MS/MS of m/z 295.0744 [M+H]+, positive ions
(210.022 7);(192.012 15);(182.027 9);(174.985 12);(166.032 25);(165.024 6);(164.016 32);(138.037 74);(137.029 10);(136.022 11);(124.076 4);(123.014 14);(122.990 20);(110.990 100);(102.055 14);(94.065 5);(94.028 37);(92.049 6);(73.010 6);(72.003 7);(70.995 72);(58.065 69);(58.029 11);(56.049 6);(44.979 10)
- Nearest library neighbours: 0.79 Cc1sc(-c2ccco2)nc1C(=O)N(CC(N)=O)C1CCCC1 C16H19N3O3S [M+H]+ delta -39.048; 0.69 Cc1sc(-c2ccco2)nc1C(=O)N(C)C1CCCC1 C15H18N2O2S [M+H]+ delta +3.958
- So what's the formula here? C13H14N2O4S
- Parent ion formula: C13H15N2O4S+
- Which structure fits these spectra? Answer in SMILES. Cc1sc(-c2ccco2)nc1C(=O)N(C)C(C)C(=O)O
- Which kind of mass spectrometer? Orbitrap ID-X
- CE: NCE 60%
